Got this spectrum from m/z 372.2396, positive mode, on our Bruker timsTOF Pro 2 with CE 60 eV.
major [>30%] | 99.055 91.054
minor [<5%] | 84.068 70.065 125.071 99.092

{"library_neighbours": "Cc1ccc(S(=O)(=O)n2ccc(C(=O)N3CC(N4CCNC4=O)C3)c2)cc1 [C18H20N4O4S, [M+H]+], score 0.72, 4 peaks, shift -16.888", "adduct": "[M+H]+", "formula": "C20H29N5O2", "diagnostic_ions": "91.054 = benzyl/tropylium", "smiles": "O=C(NCCN1CCN(Cc2ccccc2)CC1)N1CC(=O)N(C2CC2)C1"}
